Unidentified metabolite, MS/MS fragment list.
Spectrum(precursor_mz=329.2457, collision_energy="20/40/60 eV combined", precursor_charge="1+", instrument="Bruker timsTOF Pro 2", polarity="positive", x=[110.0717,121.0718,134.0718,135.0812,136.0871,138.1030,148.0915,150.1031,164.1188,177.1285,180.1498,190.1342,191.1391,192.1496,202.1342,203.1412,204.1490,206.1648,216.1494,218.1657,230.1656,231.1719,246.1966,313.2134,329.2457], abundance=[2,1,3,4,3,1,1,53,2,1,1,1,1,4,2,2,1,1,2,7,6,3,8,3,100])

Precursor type [M+H]+; M(neutral) = 329.2457 - 1.0073 = 328.2384 Da.
Mass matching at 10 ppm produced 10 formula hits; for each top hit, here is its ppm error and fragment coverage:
C15H29FN6O -0.8 ppm, 70%
C18H28N6 +2.7 ppm, 91%
C17H33ClN4 -2.9 ppm, 9%
C22H32O2 -5.5 ppm, 27%
C15H32N6S -7.6 ppm, 61%
Note: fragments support C18H28N6 best. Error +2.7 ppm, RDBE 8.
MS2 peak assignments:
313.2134 C17H25N6+, loss of CH4
246.1966 C15H24N3+, loss of C3H5N3
231.1719 C14H21N3+, loss of C4H8N3
230.1656 C14H20N3+, loss of C4H9N3
218.1657 C13H20N3+, loss of C5H9N3
192.1496 C11H18N3+, loss of C7H11N3
150.1031 C8H12N3+, loss of C10H17N3
136.0871 C7H10N3+, loss of C11H19N3
135.0812 C7H9N3+, loss of C11H20N3
Substructure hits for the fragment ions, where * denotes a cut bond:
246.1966 *C1CCCN(c2cc(C(C)C)nc(C(C)C)n2)C1
150.1031 *CCCC(C*)c1nncn1C
Spectrum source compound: CC(C)c1cc(N2CCCC(c3nncn3C)C2)nc(C(C)C)n1, C18H28N6.
